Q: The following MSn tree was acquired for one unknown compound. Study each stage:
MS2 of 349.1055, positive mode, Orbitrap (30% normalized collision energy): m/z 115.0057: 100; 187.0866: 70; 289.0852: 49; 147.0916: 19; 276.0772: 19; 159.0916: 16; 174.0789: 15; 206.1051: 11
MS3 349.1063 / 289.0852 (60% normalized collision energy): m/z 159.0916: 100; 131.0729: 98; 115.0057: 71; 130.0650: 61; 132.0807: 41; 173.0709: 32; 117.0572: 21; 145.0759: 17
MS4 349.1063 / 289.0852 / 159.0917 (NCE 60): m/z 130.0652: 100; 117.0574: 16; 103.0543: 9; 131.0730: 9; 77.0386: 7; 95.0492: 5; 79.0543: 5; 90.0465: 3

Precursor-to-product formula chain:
C16H18ClN4O3+, minus C2H4O2 gives C14H14ClN4O+, minus C4H3ClN2O gives C10H11N2+
Adduct: [M+H]+
Formula: C16H17ClN4O3
Smiles: COCC(=O)N1CCc2cc(NC(=O)Cn3cc(Cl)cn3)ccc21
